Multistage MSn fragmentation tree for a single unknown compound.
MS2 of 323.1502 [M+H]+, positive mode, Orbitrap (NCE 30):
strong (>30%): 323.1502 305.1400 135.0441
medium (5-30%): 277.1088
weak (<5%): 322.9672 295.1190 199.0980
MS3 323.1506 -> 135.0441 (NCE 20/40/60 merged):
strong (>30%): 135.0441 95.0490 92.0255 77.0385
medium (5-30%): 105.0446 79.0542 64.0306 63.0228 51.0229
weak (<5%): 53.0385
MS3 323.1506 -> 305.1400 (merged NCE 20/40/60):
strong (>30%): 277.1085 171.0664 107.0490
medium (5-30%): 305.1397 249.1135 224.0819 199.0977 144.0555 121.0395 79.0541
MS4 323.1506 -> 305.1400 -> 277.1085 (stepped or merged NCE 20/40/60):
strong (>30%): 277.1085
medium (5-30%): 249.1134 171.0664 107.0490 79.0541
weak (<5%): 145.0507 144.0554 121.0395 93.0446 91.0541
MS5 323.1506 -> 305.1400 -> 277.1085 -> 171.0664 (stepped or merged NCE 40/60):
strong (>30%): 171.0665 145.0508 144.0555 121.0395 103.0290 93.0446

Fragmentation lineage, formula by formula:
C18H19N4O2+ -(C10H12N4)-> C8H7O2+
C18H19N4O2+ -(H2O)-> C18H17N4O+ -(C2H4)-> C16H13N4O+ -(C7H6O)-> C9H7N4+
1. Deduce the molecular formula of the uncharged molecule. C18H18N4O2
2. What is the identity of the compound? N-{2-CYCLOBUTYL-[1,2,4]TRIAZOLO[1,5-A]PYRIDIN-8-YL}-2-METHOXYBENZAMIDE
3. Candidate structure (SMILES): c1cc(NC(=O)c2ccccc2OC)c2nc(C3CCC3)nn2c1
